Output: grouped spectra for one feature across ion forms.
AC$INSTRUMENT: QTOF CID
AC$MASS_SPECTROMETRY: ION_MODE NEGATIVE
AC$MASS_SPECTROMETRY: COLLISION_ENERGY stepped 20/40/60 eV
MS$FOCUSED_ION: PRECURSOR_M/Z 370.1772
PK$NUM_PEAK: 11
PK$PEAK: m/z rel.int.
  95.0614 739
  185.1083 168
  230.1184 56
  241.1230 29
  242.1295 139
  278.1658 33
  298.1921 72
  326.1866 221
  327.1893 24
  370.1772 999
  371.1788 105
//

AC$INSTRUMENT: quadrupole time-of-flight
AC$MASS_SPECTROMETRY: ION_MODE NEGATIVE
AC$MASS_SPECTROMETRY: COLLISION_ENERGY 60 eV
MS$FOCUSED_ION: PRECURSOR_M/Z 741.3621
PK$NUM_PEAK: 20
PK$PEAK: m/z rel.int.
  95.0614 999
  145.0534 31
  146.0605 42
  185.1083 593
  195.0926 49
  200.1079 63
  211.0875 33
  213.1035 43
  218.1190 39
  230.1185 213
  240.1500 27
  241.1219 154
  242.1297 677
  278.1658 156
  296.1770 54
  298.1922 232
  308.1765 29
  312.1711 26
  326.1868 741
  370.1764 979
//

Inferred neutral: 371.1845 from 370.1772 as [M-H]-; 371.1847 from 741.3621 as [2M-H]-
Assigned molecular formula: C20H25N3O4
Major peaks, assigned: from the [M-H]- precursor, 326.1866 C19H24N3O2-, 298.1921 C18H24N3O-, 242.1295 C14H16N3O-, 185.1083 C12H13N2-, 95.0614 C5H7N2-
Name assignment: 2-(1-{3-[(3,5-dimethyl-1H-pyrazol-1-yl)methyl]phenyl}-N-(oxan-4-yl)formamido)acetic acid
Proposed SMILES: Cc1cc(C)n(Cc2cccc(C(=O)N(CC(=O)O)C3CCOCC3)c2)n1
